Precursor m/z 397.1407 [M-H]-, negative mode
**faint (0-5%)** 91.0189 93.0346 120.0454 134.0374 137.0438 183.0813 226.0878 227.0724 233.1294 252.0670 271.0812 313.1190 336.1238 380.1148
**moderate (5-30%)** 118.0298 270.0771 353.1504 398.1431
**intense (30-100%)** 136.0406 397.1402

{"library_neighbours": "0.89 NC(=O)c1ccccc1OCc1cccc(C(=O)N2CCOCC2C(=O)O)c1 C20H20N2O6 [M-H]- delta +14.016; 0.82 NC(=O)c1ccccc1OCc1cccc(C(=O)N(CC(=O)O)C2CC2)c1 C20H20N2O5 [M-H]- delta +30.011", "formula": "C21H22N2O6", "neutral_losses": "CO2 (carbon dioxide) to 353.1504", "smiles": "NC(=O)c1ccccc1OCc1cccc(C(=O)N2CCOC(CC(=O)O)C2)c1", "instrument": "Bruker timsTOF Pro 2", "collision_energy": "stepped 20/40/60 eV", "ccs": "191.0"}
